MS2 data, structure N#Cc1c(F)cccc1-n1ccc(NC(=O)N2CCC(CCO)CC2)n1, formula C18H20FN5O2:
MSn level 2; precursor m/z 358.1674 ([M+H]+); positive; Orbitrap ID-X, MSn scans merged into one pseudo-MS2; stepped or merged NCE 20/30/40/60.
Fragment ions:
strong (>30%): 67.0540 [C5H7+] 95.0854 [C7H11+] 156.1018 [C8H14NO2+] 229.0523 [C11H6FN4O+]
medium (5-30%): 55.0541 [C4H7+] 69.0697 [C5H9+] 81.0696 [C6H9+] 93.0697 [C7H9+] 96.0806 [C6H10N+] 130.1226 [C7H16NO+] 138.0913 [C8H12NO+] 174.0463 [C9H5FN3+]
